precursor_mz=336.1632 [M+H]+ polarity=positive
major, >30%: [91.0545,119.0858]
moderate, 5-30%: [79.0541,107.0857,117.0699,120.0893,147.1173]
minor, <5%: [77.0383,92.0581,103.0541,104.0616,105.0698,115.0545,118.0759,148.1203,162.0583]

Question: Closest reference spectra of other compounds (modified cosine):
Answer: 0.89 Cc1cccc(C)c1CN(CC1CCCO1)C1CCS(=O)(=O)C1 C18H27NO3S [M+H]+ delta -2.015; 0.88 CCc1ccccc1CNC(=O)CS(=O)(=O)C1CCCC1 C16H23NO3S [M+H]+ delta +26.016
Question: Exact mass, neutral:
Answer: 335.1555
Question: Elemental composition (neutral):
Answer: C18H25NO3S
Question: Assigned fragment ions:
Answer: 147.1173 C11H15+, 119.0858 C9H11+, 91.0545 C7H7+
Question: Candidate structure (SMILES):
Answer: CCc1ccc(C(C)(C)C(=O)N2CC3CS(=O)(=O)CC3C2)cc1
Question: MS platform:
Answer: Bruker timsTOF Pro 2
Question: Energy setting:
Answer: 60 eV
Question: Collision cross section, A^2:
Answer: 177.5
